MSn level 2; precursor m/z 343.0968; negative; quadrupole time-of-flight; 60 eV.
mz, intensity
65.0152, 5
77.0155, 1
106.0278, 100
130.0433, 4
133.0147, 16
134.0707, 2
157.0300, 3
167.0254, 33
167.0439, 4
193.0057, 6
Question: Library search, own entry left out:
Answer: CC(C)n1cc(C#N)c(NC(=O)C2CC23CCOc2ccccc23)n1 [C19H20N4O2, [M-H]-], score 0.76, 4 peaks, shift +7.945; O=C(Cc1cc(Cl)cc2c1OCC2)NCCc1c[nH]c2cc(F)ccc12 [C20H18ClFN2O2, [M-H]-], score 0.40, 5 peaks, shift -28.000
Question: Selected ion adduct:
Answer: [M-H]-
Question: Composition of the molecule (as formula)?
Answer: C17H17ClN4O2
Question: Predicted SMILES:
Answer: CC(C)n1cc(C#N)c(NC(=O)C2CCOc3ccc(Cl)cc32)n1
